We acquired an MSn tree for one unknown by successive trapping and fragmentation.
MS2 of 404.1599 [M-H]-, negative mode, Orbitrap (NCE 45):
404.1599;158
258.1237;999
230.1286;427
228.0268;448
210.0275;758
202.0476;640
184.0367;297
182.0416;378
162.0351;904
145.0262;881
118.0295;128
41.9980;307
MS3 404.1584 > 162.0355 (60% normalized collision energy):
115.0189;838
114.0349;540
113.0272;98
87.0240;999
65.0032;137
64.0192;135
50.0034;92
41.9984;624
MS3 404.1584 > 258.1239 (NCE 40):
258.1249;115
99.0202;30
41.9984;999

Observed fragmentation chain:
C21H21F3N3O2- -(C7H5F3)-> C14H16N3O2-
{"formula": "C21H22F3N3O2", "smiles": "O=C(CNC(=O)c1cccc(C(F)(F)F)c1)NC1CCN(Cc2ccccc2)C1"}
